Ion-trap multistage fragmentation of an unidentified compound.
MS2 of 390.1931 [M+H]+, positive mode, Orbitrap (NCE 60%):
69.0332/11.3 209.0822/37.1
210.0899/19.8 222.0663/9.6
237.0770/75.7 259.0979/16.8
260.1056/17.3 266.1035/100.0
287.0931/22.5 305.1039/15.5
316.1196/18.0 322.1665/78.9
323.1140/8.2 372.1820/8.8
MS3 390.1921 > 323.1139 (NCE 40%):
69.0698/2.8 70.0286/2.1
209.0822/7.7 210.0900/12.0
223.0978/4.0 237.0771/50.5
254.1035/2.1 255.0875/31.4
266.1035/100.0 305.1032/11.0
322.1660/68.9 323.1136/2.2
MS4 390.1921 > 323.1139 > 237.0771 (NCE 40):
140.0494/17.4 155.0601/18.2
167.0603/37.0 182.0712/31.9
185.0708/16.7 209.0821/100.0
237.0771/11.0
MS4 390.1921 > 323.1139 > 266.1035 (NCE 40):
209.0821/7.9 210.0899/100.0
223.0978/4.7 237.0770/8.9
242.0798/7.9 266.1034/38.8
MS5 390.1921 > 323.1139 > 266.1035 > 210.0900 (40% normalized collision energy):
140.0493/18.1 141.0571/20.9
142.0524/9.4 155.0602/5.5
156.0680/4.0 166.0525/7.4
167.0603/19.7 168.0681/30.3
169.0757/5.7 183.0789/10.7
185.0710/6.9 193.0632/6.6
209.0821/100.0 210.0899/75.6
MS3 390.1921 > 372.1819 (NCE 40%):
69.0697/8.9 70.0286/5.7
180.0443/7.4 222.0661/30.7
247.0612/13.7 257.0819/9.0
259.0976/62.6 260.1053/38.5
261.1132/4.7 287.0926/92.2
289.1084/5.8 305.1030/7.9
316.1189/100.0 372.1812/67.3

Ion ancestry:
C22H24N5O2+ -(H2O)-> C22H22N5O+
- Determine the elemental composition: C22H23N5O2
- What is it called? Solcitinib
- Structure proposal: C1CC1C(=O)Nc1nc2cccc(-c3ccc(C(=O)N4CC(C)(C)C4)cc3)n2n1
